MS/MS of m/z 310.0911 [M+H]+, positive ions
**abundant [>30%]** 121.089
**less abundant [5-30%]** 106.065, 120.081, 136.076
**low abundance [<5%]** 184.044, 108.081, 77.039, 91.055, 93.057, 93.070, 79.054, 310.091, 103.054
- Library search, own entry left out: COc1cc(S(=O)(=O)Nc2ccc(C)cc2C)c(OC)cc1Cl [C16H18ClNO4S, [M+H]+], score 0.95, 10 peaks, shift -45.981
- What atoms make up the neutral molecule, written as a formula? C15H16FNO3S
- Any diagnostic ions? 77.039 = phenyl
- Suggested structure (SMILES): COc1ccc(F)cc1S(=O)(=O)Nc1cc(C)cc(C)c1
- MS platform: Bruker timsTOF Pro 2
- CE: 20/40/60 eV combined
- CCS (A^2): 164.5
